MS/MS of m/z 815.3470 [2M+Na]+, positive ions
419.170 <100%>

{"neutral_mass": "396.1798", "formula": "C21H24N4O4", "precursor_ion": "C42H48N8NaO8+", "instrument": "Bruker timsTOF Pro 2", "collision_energy": "20/40/60 eV combined", "ccs": "269.3"}
